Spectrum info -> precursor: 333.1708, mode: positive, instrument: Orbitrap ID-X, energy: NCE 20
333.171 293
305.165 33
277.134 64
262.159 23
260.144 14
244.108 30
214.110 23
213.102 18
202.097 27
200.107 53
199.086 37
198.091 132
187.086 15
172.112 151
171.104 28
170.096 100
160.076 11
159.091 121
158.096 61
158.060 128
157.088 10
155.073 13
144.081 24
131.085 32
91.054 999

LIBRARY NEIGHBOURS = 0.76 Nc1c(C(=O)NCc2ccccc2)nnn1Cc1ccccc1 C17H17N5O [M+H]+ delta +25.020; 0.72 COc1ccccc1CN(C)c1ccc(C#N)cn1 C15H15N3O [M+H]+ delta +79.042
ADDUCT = [M+H]+
FORMULA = C20H20N4O
FRAGMENTS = 91.054 C7H7+
SMILES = Cc1ccc(-n2nnc(C(=O)NCc3ccccc3)c2C2CC2)cc1
